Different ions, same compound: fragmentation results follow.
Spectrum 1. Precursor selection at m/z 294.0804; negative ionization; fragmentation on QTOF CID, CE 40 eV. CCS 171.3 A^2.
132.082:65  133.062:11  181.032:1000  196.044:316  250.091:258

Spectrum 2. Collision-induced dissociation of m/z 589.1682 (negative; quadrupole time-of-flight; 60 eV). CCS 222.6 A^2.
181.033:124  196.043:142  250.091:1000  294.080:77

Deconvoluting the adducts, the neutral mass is 295.0877 from 294.0804 as [M-H]-; 295.0877 from 589.1682 as [2M-H]-.
{"formula": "C14H17NO4S", "fragments": "from the [M-H]- precursor, 250.091 C13H16NO2S-; 196.044 C9H10NO2S-; 181.032 C9H9O2S-", "smiles": "C1(C(=O)O)CCN(S(=O)(=O)c2ccc3c(c2)CCC3)C1"}
